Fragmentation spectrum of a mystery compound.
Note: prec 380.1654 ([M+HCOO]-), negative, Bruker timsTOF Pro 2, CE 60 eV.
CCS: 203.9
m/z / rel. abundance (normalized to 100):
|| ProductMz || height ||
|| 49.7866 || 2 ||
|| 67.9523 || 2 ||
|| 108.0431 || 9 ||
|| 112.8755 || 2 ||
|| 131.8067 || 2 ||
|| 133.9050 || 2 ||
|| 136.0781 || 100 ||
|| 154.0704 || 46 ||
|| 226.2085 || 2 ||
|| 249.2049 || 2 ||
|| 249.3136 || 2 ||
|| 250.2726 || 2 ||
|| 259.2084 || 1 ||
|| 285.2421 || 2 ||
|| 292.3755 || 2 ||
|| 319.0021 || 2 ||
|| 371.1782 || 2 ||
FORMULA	C17H25N3O2S
SMILES	Cc1cc(C(C)NC(=O)NC23CCCCC2NC(=O)C3)c(C)s1
